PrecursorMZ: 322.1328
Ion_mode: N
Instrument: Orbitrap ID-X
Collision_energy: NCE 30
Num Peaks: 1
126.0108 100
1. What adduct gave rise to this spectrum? [M-H]-
2. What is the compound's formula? C16H22ClN3O2
3. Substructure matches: tertiary amine, urea, benzene ring, morpholine, aryl chloride
4. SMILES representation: O=C(NCC1(N2CCOCC2)CCC1)Nc1ccccc1Cl
